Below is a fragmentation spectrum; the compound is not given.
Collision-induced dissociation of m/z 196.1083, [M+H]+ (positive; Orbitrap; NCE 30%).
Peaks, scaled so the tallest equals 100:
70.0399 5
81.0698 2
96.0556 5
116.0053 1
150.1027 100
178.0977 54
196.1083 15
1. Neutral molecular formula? C9H13N3O2
2. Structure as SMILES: C(=O)(O)C1CCC(c2ncn[nH]2)CC1
